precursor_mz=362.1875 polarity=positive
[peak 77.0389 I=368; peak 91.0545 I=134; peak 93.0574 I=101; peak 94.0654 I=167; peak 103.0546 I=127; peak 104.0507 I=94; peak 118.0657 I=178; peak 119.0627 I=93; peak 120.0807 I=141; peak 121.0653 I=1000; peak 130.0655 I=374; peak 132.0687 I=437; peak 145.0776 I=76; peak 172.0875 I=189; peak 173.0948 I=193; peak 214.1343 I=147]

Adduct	[M+H]+
Formula	C22H23N3O2
Groups	amide; methoxy; benzene ring; pyrazole
Name	N-(3-cyclopropyl-4-methyl-1-phenyl-1H-pyrazol-5-yl)-2-(4-methoxyphenyl)acetamide
Smiles	c1ccc(-n2nc(C3CC3)c(C)c2NC(=O)Cc2ccc(OC)cc2)cc1
Instrument	Bruker timsTOF Pro 2
Collision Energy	60 eV
Ccs	188.5
